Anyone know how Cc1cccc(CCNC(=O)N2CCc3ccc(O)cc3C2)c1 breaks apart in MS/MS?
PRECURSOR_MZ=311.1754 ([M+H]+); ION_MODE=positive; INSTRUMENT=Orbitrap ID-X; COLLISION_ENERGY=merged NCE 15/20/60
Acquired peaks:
Big peaks, over 30%:
105.0696 [C8H9+], 121.0646 [C8H9O+], 150.0913 [C9H12NO+], 176.0707 [C10H10NO2+], 311.1758 [C19H23N2O2+]
Mid-size peaks, 5 to 30%:
91.0540 [C7H7+], 103.0540 [C8H7+], 119.0854 [C9H11+], 130.0649 [C9H8N+], 133.0646 [C9H9O+], 158.0598 [C10H8NO+], 161.0470 [C9H7NO2+]
Small peaks, up to 5%:
79.0540 [C6H7+], 93.0697 [C7H9+], 95.0489 [C6H7O+], 117.0697 [C9H9+]
